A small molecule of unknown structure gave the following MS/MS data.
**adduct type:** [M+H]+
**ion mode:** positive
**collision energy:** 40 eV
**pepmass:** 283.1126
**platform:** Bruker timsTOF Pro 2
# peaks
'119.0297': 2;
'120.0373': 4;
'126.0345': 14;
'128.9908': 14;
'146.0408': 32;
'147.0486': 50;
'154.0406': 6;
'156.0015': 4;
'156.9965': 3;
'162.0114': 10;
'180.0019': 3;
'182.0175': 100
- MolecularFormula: C13H16ClFN4
- What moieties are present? secondary amine; benzene ring; aryl fluoride; aryl chloride
- Top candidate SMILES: CC(C)(C)NCc1cn(-c2cc(F)cc(Cl)c2)nn1
- Title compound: tert-butyl({[1-(3-chloro-5-fluorophenyl)-1H-1,2,3-triazol-4-yl]methyl})amine
